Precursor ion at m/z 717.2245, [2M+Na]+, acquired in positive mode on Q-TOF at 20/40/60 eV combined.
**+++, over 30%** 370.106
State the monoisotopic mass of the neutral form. 347.1169
Formula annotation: C18H18FNO5
Formula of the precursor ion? C36H36F2N2NaO10+
Annotated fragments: 370.106 C18H18FNNaO5+
